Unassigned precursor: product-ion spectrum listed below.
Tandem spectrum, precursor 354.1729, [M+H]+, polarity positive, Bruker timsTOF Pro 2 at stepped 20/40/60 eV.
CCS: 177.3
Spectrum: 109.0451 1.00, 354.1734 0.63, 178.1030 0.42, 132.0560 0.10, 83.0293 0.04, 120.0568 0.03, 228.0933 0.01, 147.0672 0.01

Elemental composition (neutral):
C19H20FN5O
SMILES:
O=C(NCc1nnc2ccccn12)C1CCCN1Cc1ccc(F)cc1
What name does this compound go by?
1-[(4-fluorophenyl)methyl]-N-({[1,2,4]triazolo[4,3-a]pyridin-3-yl}methyl)pyrrolidine-2-carboxamide
